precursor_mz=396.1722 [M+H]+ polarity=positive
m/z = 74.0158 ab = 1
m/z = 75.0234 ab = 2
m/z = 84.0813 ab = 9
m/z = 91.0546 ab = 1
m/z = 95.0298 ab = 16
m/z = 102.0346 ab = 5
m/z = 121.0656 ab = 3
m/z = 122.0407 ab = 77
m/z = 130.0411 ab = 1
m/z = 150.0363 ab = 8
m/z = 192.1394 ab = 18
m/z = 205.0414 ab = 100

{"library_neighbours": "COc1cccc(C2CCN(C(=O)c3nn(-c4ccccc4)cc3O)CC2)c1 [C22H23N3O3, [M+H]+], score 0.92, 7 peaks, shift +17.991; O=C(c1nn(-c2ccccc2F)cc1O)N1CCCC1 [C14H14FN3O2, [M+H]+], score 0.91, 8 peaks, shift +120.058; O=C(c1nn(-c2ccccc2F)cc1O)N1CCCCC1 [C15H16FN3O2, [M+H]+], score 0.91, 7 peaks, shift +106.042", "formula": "C22H22FN3O3", "rdbe": "13", "groups": "amide; methoxy; benzene ring; piperidine; pyrazole; aryl fluoride", "smiles": "COc1cccc(C2CCN(C(=O)c3nn(-c4ccccc4F)cc3O)CC2)c1", "instrument": "Bruker timsTOF Pro 2", "collision_energy": "60 eV", "ccs": "200.8"}
